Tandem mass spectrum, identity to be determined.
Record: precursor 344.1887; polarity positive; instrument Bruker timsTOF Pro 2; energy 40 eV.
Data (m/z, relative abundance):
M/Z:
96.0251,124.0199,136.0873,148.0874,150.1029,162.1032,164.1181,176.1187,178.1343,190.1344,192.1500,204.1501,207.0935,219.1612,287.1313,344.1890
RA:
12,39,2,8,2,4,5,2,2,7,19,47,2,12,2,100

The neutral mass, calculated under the [M+H]+ assumption, is 344.1887 - 1.0073 = 343.1814 Da.
Against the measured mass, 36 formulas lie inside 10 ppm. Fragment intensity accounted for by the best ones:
C17H29NO4S -0.9 ppm, 100%
C15H23F2N5O2 -1.6 ppm, 100%
C18H22FN5O +1.7 ppm, 100%
C13H25N7O2S +6.9 ppm, 100%
NOTE: C18H22FN5O and C17H29NO4S tie on coverage -> reporting C18H22FN5O (+1.7 ppm, RDBE 10)
Assign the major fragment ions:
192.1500 C11H18N3+, loss of C7H5FN2O
190.1344 C11H16N3+, loss of C7H7FN2O
164.1181 C9H14N3+, loss of C9H9FN2O
148.0874 C8H10N3+, loss of C10H13FN2O
124.0199 C6H3FNO+, loss of C12H20N4
96.0251 C5H3FN+, loss of C13H20N4O
Structural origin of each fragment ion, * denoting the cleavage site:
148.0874 *C(*)c1nnc2n1CCCCC2
124.0199 *C(=O)c1cncc(F)c1
96.0251 *c1cncc(F)c1
The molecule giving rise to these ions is O=C(c1cncc(F)c1)N1CCCC(c2nnc3n2CCCCC3)C1 (C18H22FN5O).
